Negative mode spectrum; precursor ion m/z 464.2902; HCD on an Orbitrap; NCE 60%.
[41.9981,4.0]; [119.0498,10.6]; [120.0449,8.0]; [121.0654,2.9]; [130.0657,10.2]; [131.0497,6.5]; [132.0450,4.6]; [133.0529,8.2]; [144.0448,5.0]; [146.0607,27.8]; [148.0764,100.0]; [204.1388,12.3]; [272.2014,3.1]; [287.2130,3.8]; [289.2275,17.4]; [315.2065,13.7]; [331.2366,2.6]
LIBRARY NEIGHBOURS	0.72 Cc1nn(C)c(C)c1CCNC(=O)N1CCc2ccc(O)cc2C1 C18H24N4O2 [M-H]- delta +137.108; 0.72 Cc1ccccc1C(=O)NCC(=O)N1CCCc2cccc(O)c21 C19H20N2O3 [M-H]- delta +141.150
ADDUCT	[M-H]-
FORMULA	C28H39N3O3
PRECURSOR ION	C28H38N3O3-
FRAGMENTS	289.2275 C18H29N2O-; 148.0764 C9H10NO-; 146.0607 C9H8NO-
RDBE	11
CLASS	Piperidines / Phenylpiperidines
NAME	JDTic
SMILES	CC(C)C(CN1CCC(C)(c2cccc(O)c2)C(C)C1)NC(=O)C1Cc2ccc(O)cc2CN1
